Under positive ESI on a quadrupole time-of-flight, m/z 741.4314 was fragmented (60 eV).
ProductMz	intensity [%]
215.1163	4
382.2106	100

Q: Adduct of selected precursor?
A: [2M+Na]+
Q: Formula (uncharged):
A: C20H29N3O3
Q: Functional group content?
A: amide, benzene ring
Q: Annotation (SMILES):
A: N(CC)(CC)C(=O)c1cccc(NC(=O)CNC(=O)C2CCCCC2)c1
